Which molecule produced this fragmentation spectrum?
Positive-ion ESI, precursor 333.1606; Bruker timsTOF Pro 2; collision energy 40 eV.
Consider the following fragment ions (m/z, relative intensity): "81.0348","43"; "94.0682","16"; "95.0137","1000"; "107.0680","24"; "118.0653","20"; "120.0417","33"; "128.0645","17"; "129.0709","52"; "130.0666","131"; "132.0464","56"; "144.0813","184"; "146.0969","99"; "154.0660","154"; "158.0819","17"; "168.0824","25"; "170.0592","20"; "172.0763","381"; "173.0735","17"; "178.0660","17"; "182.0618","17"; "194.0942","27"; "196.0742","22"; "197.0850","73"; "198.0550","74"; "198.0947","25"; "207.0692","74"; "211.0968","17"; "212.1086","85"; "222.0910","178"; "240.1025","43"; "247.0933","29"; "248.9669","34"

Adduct [M+H]+ -> M = 333.1606 - 1.0073 = 332.1533 Da
Filtering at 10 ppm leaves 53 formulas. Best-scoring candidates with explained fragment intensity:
C18H21FN2O3 -0.9 ppm, 86%
C21H20N2O2 +2.5 ppm, 92%
C11H18F2N8O2 +3.7 ppm, 83%
C16H21ClN6 +5.1 ppm, 86%
C18H24N2O2S -7.6 ppm, 85%
Of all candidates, C21H20N2O2 explains the product ions best (+2.5 ppm, RDBE 13).
Fragment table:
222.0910 C15H12NO+, loss of C6H9NO
172.0763 C11H10NO+, loss of C10H11NO
154.0660 C11H8N+, loss of C10H13NO2
144.0813 C10H10N+, loss of C11H11NO2
95.0137 C5H3O2+, loss of C16H18N2
These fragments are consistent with N-(2-methyl-1,2,3,4-tetrahydroquinolin-4-yl)-N-phenylfuran-2-carboxamide, C21H20N2O2 (CC1CC(N(C(=O)c2ccco2)c2ccccc2)c2ccccc2N1).
